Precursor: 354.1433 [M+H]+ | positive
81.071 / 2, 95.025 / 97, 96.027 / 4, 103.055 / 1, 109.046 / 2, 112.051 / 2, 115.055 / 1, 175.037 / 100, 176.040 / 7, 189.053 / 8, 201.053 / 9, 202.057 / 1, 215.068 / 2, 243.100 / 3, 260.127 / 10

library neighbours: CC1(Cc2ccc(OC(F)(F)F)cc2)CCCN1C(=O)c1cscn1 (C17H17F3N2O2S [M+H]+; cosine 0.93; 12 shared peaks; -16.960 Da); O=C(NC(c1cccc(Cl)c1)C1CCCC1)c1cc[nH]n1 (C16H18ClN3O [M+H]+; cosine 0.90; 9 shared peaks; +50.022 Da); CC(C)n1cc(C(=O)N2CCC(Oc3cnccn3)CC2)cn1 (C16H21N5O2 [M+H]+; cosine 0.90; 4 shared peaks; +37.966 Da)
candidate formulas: C20H20FN3S (-0.5 ppm), C12H24FN5O2S2 (+1.4 ppm), C17H18F3N3O2 (+2.6 ppm), C22H21ClFN (+3.9 ppm), C11H23ClF3N3O4 (+8.8 ppm); 66 CHNOPSFCl formulas within 10 ppm
formula: C17H18F3N3O2
fragments: 260.127 C13H17F3NO+; 201.053 C10H8F3O+; 175.037 C8H6F3O+
rdbe: 9
smiles: CC1(Cc2ccc(OC(F)(F)F)cc2)CCCN1C(=O)c1cn[nH]c1
instrument: Bruker timsTOF Pro 2
collision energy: 40 eV
ccs: 176.2
